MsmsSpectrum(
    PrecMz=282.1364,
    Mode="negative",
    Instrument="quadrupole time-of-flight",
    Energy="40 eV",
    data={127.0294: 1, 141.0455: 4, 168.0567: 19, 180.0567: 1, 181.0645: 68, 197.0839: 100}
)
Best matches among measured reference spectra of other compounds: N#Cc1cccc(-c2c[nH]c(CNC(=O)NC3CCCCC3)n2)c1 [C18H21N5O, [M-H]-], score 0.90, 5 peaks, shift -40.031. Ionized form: [M-H]-. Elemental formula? C15H17N5O. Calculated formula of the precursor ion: C15H16N5O-. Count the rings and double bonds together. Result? 10. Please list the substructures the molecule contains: nitrile, urea, benzene ring, imidazole. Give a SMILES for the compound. C(C)(C)NC(=O)NCc1nc(-c2cccc(C#N)c2)c[nH]1.
